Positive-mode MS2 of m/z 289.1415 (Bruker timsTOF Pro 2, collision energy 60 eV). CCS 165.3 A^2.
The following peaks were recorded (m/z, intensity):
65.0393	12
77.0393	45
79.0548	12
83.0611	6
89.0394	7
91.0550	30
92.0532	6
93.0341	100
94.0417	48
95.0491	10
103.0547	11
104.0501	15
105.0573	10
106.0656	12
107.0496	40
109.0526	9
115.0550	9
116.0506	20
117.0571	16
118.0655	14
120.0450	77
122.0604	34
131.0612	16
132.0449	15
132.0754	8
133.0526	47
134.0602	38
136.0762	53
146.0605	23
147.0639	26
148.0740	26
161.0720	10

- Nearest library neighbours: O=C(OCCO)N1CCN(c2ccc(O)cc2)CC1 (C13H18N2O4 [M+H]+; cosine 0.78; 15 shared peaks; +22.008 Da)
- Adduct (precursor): [M+H]+
- Formula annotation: C13H16N6O2
- Equivalents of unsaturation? 9
- Translate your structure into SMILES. O=C(Cn1cnnn1)N1CCN(c2cccc(O)c2)CC1
